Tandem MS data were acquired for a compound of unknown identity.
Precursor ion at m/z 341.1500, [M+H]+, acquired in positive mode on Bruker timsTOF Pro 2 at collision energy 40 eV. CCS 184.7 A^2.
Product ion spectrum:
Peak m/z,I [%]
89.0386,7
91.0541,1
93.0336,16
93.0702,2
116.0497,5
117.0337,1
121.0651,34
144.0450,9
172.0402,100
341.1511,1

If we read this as [M+H]+, the neutral should be 341.1500 - 1.0073 = 340.1427 Da.
There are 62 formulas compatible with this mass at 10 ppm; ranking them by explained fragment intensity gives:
C12H20N8O2S -0.8 ppm, 100%
C19H20N2O4 +1.2 ppm, 100%
C13H21N6O3P +4.3 ppm, 100%
Fragment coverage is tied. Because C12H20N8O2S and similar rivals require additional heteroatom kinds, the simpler C19H20N2O4 is chosen (+1.2 ppm; RDBE 11).
Given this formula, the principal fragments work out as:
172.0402 C10H6NO2+, loss of C9H15NO2
144.0450 C9H6NO+, loss of C10H15NO3
121.0651 C8H9O+, loss of C11H12N2O3
93.0336 C6H5O+, loss of C13H16N2O3
89.0386 C7H5+, loss of C12H16N2O4
Fragment-to-structure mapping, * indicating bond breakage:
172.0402 *C(=O)c1ccc(-c2cnco2)cc1
144.0450 *c1ccc(-c2cnco2)cc1
121.0651 *C(=O)C1C2CCC(C2)C1*
ID: COC(=O)C1C2CCC(C2)C1NC(=O)c1ccc(-c2cnco2)cc1  FORMULA: C19H20N2O4
